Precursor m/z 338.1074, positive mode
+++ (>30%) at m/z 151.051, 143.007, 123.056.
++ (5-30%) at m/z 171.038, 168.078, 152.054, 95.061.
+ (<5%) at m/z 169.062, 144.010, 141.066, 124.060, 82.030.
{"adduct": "[M+H]+", "neutral_mass": "337.0993", "formula": "C16H17ClFN3O2", "smiles": "Cc1nc(C(=O)NC(C)(C)c2cccc(Cl)c2F)c(=O)[nH]c1C", "instrument": "Bruker timsTOF Pro 2", "collision_energy": "40 eV", "ccs": "178.2"}
